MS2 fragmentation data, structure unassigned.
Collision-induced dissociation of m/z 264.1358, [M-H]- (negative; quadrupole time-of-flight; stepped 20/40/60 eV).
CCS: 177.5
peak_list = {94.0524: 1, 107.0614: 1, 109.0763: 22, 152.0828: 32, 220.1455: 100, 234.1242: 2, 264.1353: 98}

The [M-H]- assignment implies a neutral mass of 264.1358 + 1.0073 = 265.1431 Da.
Accurate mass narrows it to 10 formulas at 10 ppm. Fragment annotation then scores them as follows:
C13H19N3O3 +1.6 ppm, 100%
C10H20FN3O4 -2.7 ppm, 79%
C11H24NO4P -4.6 ppm, 86%
C12H24ClNO3 -5.3 ppm, 86%
C7H20N7O2P +5.5 ppm, 100%
Fragment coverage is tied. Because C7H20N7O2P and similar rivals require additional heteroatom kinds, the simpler C13H19N3O3 is chosen (+1.6 ppm; RDBE 6).
The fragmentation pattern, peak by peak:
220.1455 C12H18N3O-, loss of carbon dioxide (CO2)
152.0828 C7H10N3O-, loss of C6H8O2
109.0763 C6H9N2-, loss of C7H9NO3
Possible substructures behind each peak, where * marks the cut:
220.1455 *C1(C)CCN(C(=O)c2c(C)nn(C)c2C)C1
152.0828 *N(*)C(=O)c1c(C)nn(C)c1C
109.0763 *c1c(C)nn(C)c1C
Everything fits Cc1nn(C)c(C)c1C(=O)N1CCC(C)(C(=O)O)C1, a C13H19N3O3 molecule.
